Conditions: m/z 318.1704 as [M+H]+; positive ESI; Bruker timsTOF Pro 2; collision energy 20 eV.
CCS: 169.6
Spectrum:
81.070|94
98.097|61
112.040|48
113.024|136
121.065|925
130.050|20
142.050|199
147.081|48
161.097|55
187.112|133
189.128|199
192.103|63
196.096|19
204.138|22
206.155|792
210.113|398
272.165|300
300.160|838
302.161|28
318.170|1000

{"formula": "C18H23NO4", "smiles": "COc1ccc(CC2CCCCN2C(=O)C2CC2C(=O)O)cc1", "name": "rac-(1R,2R)-2-{2-[(4-methoxyphenyl)methyl]piperidine-1-carbonyl}cyclopropane-1-carboxylic acid"}
